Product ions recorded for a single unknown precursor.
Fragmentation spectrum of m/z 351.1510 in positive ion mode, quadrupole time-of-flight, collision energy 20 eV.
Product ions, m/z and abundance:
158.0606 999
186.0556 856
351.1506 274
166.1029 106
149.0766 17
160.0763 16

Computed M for [M+H]+: 351.1510 - 1.0073 = 350.1437
Of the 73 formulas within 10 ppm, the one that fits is C21H19FN2O2 (+1.9 ppm, RDBE 13).
Going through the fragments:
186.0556 C11H8NO2+, loss of C10H12FN
166.1029 C10H13FN+, loss of C11H7NO2
Q: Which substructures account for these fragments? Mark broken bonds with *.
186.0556 *C(=O)CN1C(=C)c2ccccc2C1=O
166.1029 *N1CCCC1c1cccc(F)c1
Compound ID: 2-{2-[2-(3-fluorophenyl)pyrrolidin-1-yl]-2-oxoethyl}-3-methylidene-2,3-dihydro-1H-isoindol-1-one; molecular formula C21H19FN2O2; SMILES C=C1c2ccccc2C(=O)N1CC(=O)N1CCCC1c1cccc(F)c1
